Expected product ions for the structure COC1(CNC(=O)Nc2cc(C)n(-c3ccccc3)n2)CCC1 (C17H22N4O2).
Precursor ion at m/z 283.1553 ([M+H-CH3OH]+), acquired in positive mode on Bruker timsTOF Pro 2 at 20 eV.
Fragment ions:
200.082 -- 999
283.156 -- 869
84.081 -- 345
174.103 -- 50
217.109 -- 37
67.054 -- 34
